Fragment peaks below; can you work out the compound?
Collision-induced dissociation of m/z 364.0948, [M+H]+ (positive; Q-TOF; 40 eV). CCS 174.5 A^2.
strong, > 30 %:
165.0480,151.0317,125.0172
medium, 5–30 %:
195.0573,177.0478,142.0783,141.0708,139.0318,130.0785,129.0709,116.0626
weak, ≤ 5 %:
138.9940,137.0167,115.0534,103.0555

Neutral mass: 363.0874. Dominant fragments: 165.0480 C10H10Cl+; 151.0317 C9H8Cl+; 125.0172 C7H6Cl+. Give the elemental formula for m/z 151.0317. C9H8Cl+. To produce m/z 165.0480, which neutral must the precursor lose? C8H9NO5. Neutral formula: C18H18ClNO5. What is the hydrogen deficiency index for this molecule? 10. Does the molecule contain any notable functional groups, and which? carboxylic acid, amide, benzene ring, furan, aryl chloride. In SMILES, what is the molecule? O=C(O)c1ccc(CNC(=O)C2(c3ccccc3Cl)CCOCC2)o1.
